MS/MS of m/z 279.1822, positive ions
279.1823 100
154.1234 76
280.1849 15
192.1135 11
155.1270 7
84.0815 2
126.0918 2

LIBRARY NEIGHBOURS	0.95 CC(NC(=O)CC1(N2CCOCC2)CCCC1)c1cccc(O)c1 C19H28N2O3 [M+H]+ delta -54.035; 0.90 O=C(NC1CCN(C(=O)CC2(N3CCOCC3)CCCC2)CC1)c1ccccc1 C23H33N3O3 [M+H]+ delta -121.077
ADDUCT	[M+H]+
NEUTRAL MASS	278.1743
CANDIDATE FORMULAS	C14H22N4O2 (+2.3 ppm), C12H27N2O3P (-3.6 ppm), C9H23ClN8 (+5.4 ppm), C11H26N4O2S (-9.8 ppm); 8 CHNOPSFCl formulas within 10 ppm
FORMULA	C14H22N4O2
SMILES	COc1ccnc(NC2CCN(C3CCOC3)CC2)n1
NAME	4-methoxy-N-[1-(oxolan-3-yl)piperidin-4-yl]pyrimidin-2-amine
INSTRUMENT	Bruker timsTOF Pro 2
COLLISION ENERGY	20 eV
CCS	161.8
